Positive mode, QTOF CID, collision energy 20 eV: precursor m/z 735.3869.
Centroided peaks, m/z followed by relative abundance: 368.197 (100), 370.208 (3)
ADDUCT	[2M+H]+
FORMULA	C21H25N3O3
FRAGMENTS	368.197 C21H26N3O3+
GROUPS	amide, lactam, benzene ring
SMILES	Cc1cc(C(=O)Nc2ccc3c(c2)NC(=O)CO3)c(C)n1C1CCCCC1
